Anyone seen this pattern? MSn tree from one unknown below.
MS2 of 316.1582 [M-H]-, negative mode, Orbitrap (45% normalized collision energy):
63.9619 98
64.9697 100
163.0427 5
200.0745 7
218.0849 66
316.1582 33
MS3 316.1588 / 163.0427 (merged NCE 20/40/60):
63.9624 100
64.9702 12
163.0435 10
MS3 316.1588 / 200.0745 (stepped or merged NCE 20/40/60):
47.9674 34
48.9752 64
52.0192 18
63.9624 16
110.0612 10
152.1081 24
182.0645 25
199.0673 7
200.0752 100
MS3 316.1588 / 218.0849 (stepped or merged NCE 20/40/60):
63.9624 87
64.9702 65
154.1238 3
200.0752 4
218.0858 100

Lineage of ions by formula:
C15H26NO4S-, minus C9H15NO gives C6H11O3S-
C15H26NO4S-, minus C6H12O2 gives C9H14NO2S-
C15H26NO4S-, minus C6H10O gives C9H16NO3S-
1. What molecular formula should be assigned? C15H27NO4S
2. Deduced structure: O=S(=O)(CCC1CCOC1)NC1CCCC12CCOCC2
